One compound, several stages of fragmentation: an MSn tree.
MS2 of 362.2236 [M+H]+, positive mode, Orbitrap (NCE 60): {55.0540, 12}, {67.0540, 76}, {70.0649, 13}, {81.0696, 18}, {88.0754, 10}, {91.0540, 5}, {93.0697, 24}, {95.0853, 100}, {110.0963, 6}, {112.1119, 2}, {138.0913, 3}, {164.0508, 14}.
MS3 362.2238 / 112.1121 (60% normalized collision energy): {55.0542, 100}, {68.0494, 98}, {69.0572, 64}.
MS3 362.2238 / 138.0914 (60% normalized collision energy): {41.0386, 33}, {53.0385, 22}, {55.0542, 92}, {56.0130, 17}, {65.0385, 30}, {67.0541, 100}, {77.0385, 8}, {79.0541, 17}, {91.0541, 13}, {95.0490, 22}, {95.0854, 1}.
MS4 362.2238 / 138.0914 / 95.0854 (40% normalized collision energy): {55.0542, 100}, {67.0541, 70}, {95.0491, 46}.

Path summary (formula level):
C20H29FN3O2+, minus C13H15FN2O2 gives C7H14N+
C20H29FN3O2+, minus C12H17FN2O gives C8H12NO+, minus CHNO gives C7H11+
Q: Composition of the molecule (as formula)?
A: C20H28FN3O2
Q: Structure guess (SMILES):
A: c1cccc(C(CNC(=O)N2CCC(C3CC3)C2)N2CCOCC2)c1F
Q: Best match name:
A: 3-cyclopropyl-N-[2-(2-fluorophenyl)-2-(morpholin-4-yl)ethyl]pyrrolidine-1-carboxamide
